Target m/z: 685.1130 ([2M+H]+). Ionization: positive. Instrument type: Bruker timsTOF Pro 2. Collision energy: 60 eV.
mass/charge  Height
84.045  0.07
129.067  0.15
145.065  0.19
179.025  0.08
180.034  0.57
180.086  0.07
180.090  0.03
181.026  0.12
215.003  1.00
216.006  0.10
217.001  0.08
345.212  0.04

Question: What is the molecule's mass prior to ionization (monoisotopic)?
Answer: 342.0538
Question: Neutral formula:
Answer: C15H16Cl2N2O3
Question: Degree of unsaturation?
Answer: 8
Question: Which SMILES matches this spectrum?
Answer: O=C1CCC(C(=O)NC2CCCOc3c2ccc(Cl)c3Cl)N1
